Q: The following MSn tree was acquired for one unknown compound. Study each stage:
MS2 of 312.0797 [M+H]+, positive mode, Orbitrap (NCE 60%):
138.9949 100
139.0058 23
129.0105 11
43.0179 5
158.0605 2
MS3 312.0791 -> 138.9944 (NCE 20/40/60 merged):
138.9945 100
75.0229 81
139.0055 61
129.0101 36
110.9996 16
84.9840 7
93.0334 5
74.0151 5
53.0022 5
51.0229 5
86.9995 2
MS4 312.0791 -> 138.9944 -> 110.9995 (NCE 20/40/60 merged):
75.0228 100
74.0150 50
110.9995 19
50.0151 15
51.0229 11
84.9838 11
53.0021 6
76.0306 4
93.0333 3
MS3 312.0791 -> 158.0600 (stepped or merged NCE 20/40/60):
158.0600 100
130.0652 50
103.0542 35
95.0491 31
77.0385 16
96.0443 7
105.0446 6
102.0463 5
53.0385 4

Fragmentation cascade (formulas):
C18H15ClNO2+ -(C11H11NO)-> C7H4ClO+ -(CO)-> C6H4Cl+
C18H15ClNO2+ -(C8H7ClO)-> C10H8NO+
Molecular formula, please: C18H14ClNO2
Structure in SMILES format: CC(=O)c1c(C)c(C(=O)c2ccc(Cl)cc2)n2ccccc12
Proper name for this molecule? 1-[3-(4-chlorobenzoyl)-2-methyl-1-indolizinyl]ethanone
